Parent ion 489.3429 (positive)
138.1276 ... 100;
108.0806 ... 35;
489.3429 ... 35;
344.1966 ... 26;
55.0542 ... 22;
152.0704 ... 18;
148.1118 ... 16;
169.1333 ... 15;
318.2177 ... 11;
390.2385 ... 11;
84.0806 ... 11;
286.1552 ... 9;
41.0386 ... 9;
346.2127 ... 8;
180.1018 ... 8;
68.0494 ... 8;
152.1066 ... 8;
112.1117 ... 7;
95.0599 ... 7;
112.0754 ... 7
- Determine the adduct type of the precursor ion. [M+H]+
- Determine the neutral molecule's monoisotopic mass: 488.3363
- Determine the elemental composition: C27H44N4O4
- For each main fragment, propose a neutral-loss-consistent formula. 344.1966 C19H26N3O3+; 318.2177 C18H28N3O2+; 169.1333 C9H17N2O+; 152.0704 C8H10NO2+; 148.1118 C10H14N+; 138.1276 C9H16N+; 108.0806 C7H10N+; 55.0542 C4H7+
- Informative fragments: 84.0806 = tetrahydropyridinium (piperidine type)
- Proposed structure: CCOC(=O)c1[nH]c(C)c(CCC(=O)N2CCCC(C(=O)NCCCN3CCCCCC3)C2)c1C
- MS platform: Orbitrap ID-X, MSn scans merged into one pseudo-MS2
- Collision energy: merged NCE 20/40/45/60
